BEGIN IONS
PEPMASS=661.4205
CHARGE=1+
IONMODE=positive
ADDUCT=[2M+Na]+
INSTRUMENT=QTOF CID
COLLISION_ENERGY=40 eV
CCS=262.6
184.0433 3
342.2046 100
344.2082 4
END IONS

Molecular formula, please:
C19H29NO3
